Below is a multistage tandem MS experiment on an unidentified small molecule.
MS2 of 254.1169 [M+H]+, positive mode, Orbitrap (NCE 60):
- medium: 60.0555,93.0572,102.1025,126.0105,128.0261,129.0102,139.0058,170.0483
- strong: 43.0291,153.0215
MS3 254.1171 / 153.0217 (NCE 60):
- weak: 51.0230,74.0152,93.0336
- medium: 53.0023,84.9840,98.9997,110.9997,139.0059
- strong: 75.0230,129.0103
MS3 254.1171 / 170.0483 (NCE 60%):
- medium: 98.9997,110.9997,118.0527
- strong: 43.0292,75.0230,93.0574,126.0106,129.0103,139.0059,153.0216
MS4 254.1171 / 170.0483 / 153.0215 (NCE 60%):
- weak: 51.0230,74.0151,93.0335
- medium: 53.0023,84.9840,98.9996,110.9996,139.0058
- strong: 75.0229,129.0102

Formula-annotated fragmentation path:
C11H17ClN5+, minus C4H11N3 gives C7H6ClN2+
C11H17ClN5+, minus C4H8N2 gives C7H9ClN3+, minus H3N gives C7H6ClN2+
Question: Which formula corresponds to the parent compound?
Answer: C11H16ClN5
Question: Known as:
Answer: chlorguanide
Question: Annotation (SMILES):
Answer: CC(C)N=C(N)N=C(N)Nc1ccc(Cl)cc1
